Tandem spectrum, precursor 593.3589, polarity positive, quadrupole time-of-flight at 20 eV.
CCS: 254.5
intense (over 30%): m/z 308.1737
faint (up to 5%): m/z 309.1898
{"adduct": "[2M+Na]+", "formula": "C17H23N3O", "fragments": "308.1737 C17H23N3NaO+"}
